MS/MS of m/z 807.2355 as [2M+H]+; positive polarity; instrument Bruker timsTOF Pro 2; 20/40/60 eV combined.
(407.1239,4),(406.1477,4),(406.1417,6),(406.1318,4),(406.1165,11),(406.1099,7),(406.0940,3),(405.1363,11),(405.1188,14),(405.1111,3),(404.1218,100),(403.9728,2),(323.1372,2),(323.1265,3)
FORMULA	C18H21N5O2S2
